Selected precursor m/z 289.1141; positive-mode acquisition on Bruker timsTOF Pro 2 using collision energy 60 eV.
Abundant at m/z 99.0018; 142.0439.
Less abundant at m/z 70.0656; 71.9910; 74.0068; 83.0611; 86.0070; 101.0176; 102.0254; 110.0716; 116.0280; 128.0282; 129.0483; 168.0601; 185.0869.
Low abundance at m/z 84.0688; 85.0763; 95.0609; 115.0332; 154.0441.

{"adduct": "[M+H]+", "formula": "C11H17FN4O2S", "name": "3-fluoropropyl 4-(5-methyl-1,3,4-thiadiazol-2-yl)piperazine-1-carboxylate", "smiles": "Cc1nnc(N2CCN(C(=O)OCCCF)CC2)s1"}
